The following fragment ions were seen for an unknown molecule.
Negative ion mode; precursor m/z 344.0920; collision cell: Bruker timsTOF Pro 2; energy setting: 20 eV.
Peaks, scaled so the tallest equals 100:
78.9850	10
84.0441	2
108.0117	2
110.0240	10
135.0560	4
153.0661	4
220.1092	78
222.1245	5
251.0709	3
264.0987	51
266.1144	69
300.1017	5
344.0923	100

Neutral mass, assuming [M-H]-: 344.0920 + 1.0073 = 345.0993 Da.
Mass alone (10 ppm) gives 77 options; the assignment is C13H19N3O6S, error -0.5 ppm, RDBE 6.
Candidate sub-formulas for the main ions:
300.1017 C12H18N3O4S-, loss of carbon dioxide (CO2)
266.1144 C12H16N3O4-, loss of CH2O2S
264.0987 C12H14N3O4-, loss of CH4O2S
222.1245 C11H16N3O2-, loss of C2H2O4S
220.1092 C11H14N3O2-, loss of C2H4O4S
110.0240 C5H4NO2-, loss of C8H14N2O4S
78.9850 CH3O2S-, loss of C12H15N3O4
Correct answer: CS(=O)(=O)N(CC(=O)O)CC1CN(C(=O)c2ccc[nH]2)CCO1 with formula C13H19N3O6S
